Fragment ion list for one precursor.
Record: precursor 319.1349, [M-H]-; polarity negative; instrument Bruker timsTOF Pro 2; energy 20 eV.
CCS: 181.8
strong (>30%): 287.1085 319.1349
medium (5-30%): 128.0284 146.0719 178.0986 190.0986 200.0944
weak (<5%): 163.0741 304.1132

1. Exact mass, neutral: 320.1419
2. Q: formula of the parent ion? C14H19N6OS-
3. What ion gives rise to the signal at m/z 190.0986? C10H12N3O-
4. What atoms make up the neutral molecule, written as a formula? C14H20N6OS
5. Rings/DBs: 8
6. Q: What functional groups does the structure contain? methoxy, pyrrolidine
7. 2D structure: CCc1nsc(N2CC(OC)CC2c2nc(C3CC3)n[nH]2)n1
8. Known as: 5-[(2S,4R)-2-(3-cyclopropyl-1H-1,2,4-triazol-5-yl)-4-methoxypyrrolidin-1-yl]-3-ethyl-1,2,4-thiadiazole
